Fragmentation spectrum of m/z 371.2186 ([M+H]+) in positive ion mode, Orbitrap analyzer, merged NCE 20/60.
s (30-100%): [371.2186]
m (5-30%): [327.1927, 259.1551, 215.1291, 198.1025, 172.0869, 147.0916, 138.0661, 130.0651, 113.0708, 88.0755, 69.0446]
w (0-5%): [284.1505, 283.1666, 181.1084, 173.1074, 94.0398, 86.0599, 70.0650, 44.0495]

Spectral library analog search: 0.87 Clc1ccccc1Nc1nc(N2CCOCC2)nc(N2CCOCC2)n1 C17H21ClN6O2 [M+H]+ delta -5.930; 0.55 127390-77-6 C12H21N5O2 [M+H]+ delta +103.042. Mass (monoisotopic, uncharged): 370.2117. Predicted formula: C19H26N6O2. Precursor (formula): C19H27N6O2+. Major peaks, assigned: 327.1927 C17H23N6O+; 88.0755 C4H10NO+; 86.0599 C4H8NO+. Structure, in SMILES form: n1c(Nc2cc(C)ccc2C)nc(N2CCOCC2)nc1N1CCOCC1. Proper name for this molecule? N-(2,5-dimethylphenyl)-4,6-di(morpholin-4-yl)-1,3,5-triazin-2-amine.
